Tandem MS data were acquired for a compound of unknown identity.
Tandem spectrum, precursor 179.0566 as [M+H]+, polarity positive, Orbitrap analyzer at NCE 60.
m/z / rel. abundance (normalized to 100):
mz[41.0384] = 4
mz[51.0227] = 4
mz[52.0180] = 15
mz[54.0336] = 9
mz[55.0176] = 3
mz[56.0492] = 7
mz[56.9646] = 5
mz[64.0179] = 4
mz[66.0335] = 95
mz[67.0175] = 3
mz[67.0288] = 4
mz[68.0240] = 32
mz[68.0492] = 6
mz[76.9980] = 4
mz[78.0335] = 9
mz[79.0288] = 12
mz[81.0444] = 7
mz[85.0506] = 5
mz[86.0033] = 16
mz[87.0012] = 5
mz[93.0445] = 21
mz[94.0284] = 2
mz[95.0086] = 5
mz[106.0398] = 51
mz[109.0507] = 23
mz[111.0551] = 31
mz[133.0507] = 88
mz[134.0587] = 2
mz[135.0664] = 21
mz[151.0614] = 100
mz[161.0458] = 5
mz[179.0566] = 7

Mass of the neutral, [M+H]+ basis: 179.0566 - 1.0073 = 178.0493 Da
We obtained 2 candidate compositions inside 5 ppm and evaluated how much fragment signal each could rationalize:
C7H6N4O2 +1.4 ppm, 94%
C7H14OS2 +4.0 ppm, 19%
m/z 133.0507: C6H5N4+ (C7H6N4O2); unassigned (C7H14OS2).
Of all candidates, C7H6N4O2 explains the product ions best (+1.4 ppm, RDBE 7).
Fragment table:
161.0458 C7H5N4O+, loss of water (H2O)
151.0614 C6H7N4O+, loss of carbon monoxide (CO)
135.0664 C6H7N4+, loss of carbon dioxide (CO2)
133.0507 C6H5N4+, loss of formic acid (or H2O + CO) (CH2O2)
Product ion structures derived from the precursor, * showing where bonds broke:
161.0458 *C(=O)c1cn2ncnc2nc1C
135.0664 *c1cn2ncnc2nc1C
133.0507 *c1cn2ncnc2nc1C
Annotation: c1(C(=O)O)cn2ncnc2nc1C, C7H6N4O2
